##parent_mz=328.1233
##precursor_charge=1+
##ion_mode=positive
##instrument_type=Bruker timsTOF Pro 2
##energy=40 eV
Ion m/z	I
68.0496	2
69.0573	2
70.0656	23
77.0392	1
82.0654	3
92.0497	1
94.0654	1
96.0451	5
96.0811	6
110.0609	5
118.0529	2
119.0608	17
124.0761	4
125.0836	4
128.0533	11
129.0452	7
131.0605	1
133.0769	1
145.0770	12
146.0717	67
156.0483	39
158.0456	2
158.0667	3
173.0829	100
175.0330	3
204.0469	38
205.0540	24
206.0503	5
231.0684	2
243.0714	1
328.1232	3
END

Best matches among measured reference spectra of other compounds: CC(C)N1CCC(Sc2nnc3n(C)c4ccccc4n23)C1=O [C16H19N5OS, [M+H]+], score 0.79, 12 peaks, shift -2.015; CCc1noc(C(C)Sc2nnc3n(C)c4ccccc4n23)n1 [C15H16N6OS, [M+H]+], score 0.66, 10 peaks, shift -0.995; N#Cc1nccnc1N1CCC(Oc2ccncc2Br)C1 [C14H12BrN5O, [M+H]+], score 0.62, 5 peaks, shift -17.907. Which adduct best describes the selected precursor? [M+H]+. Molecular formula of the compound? C16H17N5OS. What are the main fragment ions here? 205.0540 C9H9N4S+, 173.0829 C9H9N4+, 156.0483 C7H10NOS+, 128.0533 C6H10NS+, 110.0609 C6H8NO+, 96.0811 C6H10N+, 96.0451 C5H6NO+, 70.0656 C4H8N+. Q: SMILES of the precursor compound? Cn1c2ccccc2n2c(SC3CCN(C4CC4)C3=O)nnc12.
